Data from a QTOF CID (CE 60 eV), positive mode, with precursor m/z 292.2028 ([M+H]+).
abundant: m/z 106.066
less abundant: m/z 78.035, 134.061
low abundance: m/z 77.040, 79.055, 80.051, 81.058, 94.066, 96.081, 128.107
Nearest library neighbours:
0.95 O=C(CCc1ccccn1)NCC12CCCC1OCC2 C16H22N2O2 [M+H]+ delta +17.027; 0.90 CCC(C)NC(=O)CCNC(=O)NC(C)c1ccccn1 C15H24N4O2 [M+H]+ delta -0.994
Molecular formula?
C16H25N3O2
Identify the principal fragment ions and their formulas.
134.061 C8H8NO+; 106.066 C7H8N+; 78.035 C5H4N+
Predicted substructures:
amide; methoxy; tertiary amine; pyridine; pyrrolidine
In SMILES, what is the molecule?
COC1CC(CN(C)C(=O)CCc2ccccn2)N(C)C1
